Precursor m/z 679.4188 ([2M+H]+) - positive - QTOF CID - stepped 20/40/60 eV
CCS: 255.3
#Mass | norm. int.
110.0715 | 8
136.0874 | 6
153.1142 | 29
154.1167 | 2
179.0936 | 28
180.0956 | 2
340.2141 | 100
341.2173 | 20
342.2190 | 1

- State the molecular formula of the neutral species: C19H25N5O
- Propose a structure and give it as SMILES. Cc1ccccc1C1(CNC(=O)NC(C)c2nnc3n2CCC3)CC1
